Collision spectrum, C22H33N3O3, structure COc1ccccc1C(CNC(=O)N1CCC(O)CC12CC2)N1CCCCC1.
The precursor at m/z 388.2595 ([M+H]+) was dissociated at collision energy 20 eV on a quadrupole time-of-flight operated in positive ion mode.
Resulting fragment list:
above 30% of base peak: 303.1709, 388.2610
5-30%: 150.0919, 154.0872
below 5%: 128.1077, 261.1610
Ion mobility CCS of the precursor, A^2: 197.7
